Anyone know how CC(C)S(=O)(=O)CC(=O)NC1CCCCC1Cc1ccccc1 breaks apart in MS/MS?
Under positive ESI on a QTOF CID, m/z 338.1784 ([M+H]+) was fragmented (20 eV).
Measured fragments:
81.0702/0.05 <C6H9+>, 91.0546/0.40 <C7H7+>, 95.0860/0.10 <C7H11+>, 105.0705/0.19 <C8H9+>, 105.9960/0.03 <C2H4NO2S+>, 117.0705/0.03 <C9H9+>, 124.0070/0.17 <C2H6NO3S+>, 166.0541/1.00 <C5H12NO3S+>, 168.0502/0.06 <C8H10NOS+>, 173.1332/0.26 <C13H17+>, 338.1788/0.14 <C18H28NO3S+>
